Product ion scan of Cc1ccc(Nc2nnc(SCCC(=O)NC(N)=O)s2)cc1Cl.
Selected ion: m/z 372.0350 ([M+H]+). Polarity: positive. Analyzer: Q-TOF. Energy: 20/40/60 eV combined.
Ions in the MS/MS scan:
257.993:100 C9H9ClN3S2+
312.003:18 C12H11ClN3OS2+
355.009:17 C13H12ClN4O2S2+
166.030:8
141.034:8
115.051:8 C4H7N2O2+
184.994:7 C5H5N4S2+
140.027:7
167.037:6
157.996:4
72.045:2 C3H6NO+
164.040:2
131.061:2
106.066:2 C7H8N+
Ion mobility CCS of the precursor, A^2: 184.2
